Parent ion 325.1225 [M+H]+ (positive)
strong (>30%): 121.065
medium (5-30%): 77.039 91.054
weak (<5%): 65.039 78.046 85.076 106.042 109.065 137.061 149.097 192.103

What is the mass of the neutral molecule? 324.1144. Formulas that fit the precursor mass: C7H20Cl2F2N8 (-1.2 ppm), C13H14F2N6O2 (+1.8 ppm), C15H20N2O4S (+2.6 ppm); 60 CHNOPSFCl formulas within 10 ppm. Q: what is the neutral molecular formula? C15H20N2O4S. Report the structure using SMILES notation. CCCc1noc(C(C)S(=O)(=O)Cc2cccc(OC)c2)n1. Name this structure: 5-{1-[(3-methoxyphenyl)methanesulfonyl]ethyl}-3-propyl-1,2,4-oxadiazole. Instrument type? Bruker timsTOF Pro 2. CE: stepped 20/40/60 eV. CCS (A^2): 165.7.
